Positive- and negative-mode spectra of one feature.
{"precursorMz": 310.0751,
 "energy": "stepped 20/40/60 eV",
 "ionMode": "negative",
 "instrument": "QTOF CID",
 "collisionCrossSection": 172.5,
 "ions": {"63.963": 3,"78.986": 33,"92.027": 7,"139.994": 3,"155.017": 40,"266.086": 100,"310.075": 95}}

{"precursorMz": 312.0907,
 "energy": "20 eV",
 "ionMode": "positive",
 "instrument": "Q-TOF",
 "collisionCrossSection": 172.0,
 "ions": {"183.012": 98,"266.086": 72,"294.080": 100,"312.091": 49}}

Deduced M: 311.0824 from 310.0751 as [M-H]-; 311.0834 from 312.0907 as [M+H]+.
What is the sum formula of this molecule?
C14H17NO5S
Annotate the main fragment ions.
from the [M-H]- precursor, 266.086 C13H16NO3S-; 155.017 C7H7O2S-; 92.027 C6H4O-; 78.986 CH3O2S-; 63.963 O2S-
Report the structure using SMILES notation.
CS(=O)(=O)c1cccc(C(=O)N2CCCC(C(=O)O)C2)c1
